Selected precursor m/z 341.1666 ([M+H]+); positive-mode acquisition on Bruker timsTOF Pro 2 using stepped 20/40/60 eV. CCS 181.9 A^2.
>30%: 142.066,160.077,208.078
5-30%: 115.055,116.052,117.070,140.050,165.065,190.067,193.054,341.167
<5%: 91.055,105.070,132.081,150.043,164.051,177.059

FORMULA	C20H21FN2O2
SMILES	COc1cc2c(cc1F)CN(C(=O)N1CCc3ccccc3C1)CC2
NAME	7-fluoro-6-methoxy-2-(1,2,3,4-tetrahydroisoquinoline-2-carbonyl)-1,2,3,4-tetrahydroisoquinoline
